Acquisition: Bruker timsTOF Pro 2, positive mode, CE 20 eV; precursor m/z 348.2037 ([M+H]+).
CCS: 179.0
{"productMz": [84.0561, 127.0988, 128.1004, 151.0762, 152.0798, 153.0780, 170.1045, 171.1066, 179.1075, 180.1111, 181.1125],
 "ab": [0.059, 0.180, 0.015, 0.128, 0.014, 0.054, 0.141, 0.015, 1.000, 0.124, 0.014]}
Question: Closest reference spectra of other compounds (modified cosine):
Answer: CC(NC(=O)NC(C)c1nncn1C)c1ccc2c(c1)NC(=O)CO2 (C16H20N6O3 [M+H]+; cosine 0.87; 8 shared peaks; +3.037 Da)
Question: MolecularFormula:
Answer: C17H25N5O3
Question: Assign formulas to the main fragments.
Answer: 179.1075 C11H15O2+, 170.1045 C6H12N5O+, 153.0780 C6H9N4O+, 151.0762 C9H11O2+, 127.0988 C5H11N4+, 84.0561 C3H6N3+
Question: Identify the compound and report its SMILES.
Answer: CCOc1ccc(C(C)NC(=O)NC(C)c2nncn2C)cc1OC
Question: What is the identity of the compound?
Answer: 1-[1-(4-ethoxy-3-methoxyphenyl)ethyl]-3-[1-(4-methyl-4H-1,2,4-triazol-3-yl)ethyl]urea
